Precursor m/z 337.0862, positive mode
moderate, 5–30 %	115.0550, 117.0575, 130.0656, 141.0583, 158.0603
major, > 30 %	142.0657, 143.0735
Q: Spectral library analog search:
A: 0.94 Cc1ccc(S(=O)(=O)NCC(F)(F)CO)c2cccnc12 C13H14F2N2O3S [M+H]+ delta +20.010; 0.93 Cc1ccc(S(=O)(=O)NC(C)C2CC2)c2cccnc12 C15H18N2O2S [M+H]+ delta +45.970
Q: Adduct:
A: [M+H]+
Q: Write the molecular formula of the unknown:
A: C15H16N2O5S
Q: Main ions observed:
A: 143.0735 C10H9N+, 142.0657 C10H8N+, 130.0656 C9H8N+
Q: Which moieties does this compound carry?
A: carboxylic acid, sulfonamide, benzene ring, pyridine, morpholine
Q: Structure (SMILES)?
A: Cc1ccc2ncccc2c1S(=O)(=O)N1CCOCC1C(=O)O
Q: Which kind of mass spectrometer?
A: Bruker timsTOF Pro 2
Q: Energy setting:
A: 60 eV
Q: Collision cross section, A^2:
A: 169.3
